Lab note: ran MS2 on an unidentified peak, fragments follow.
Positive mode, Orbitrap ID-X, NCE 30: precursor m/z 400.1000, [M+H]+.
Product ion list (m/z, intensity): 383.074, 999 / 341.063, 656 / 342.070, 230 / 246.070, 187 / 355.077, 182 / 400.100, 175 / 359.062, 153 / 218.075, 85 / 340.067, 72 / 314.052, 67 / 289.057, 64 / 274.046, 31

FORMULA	C19H18ClN5OS
SMILES	Cc1sc2c(c1C)C(c1ccc(Cl)cc1)=NC(CC(N)=O)c1nnc(C)n1-2
